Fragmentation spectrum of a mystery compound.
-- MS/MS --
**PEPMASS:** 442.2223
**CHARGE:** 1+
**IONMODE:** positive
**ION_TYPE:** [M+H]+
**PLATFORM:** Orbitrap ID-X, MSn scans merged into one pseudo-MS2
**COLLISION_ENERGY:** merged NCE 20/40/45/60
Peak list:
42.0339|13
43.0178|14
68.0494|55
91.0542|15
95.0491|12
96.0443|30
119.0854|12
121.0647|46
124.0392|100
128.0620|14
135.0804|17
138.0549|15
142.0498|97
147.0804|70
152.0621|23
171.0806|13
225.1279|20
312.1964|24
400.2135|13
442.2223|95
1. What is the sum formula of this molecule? C25H31NO6
2. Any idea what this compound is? Deflazacort
3. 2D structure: CC(=O)OCC(=O)C12N=C(C)OC1CC1C3CCC4=CC(=O)C=CC4(C)C3C(O)CC12C
